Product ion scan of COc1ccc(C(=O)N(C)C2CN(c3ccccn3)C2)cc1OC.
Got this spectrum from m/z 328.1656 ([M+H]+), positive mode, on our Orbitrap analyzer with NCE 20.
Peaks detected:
strong (>30%): 328.165 [C18H22N3O3+] 133.076 [C8H9N2+]
medium (5-30%): 165.055 [C9H9O3+]
weak (<5%): 178.086 [C10H12NO2+]
